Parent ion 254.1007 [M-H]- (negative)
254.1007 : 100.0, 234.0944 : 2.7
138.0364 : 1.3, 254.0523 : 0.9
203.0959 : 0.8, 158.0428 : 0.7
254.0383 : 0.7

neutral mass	255.1071
candidate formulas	C8H13N7O3 (0.0 ppm), C16H17NS (-0.8 ppm), C10H16F3NO3 (-1.0 ppm), C8H21N3O2S2 (+1.8 ppm), C13H15F2NO2 (+3.5 ppm); 6 CHNOPSFCl formulas within 5 ppm
formula	C13H15F2NO2
smiles	O=C(Nc1ccc(OC(F)F)cc1)C1CCCC1
instrument	Orbitrap ID-X
collision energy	NCE 20
